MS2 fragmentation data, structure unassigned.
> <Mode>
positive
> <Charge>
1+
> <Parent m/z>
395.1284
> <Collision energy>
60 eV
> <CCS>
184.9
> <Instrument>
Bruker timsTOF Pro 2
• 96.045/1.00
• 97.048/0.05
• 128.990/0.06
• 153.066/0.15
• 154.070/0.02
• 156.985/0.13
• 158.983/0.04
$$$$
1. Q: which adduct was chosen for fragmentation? [M+H]+
2. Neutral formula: C18H20ClFN4O3
3. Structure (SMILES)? Cn1cc(CN(C(=O)c2ccc(F)cc2Cl)C2CCNC2)c(=O)n(C)c1=O
